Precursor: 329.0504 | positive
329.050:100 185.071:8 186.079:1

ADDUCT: [M+H]+
CANDIDATE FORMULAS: C16H15Cl2FO2 (-0.6 ppm), C17H13ClN2OS (-1.8 ppm), C14H8N4O6 (-3.8 ppm); 51 CHNOPSFCl formulas within 5 ppm
FORMULA: C17H13ClN2OS
FRAGMENTS: 185.071 C11H9N2O+
GROUPS: amide, thioether, benzene ring, pyridine, aryl chloride
NAME: 2-[(4-chlorophenyl)sulfanyl]-N-(5-quinolinyl)acetamide
SMILES: c1cc(Cl)ccc1SCC(=O)Nc1cccc2ncccc12
INSTRUMENT: Orbitrap ID-X
COLLISION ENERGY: 20% (normalized)
